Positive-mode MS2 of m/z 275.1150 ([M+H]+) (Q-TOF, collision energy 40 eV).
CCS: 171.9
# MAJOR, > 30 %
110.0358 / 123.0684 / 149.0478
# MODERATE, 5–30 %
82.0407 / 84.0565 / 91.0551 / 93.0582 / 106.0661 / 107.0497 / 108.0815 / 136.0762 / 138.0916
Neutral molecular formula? C13H14N4O3
Translate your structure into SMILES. c1(C)ccc(OC)c(NC(=O)C(=O)Nc2cc[nH]n2)c1
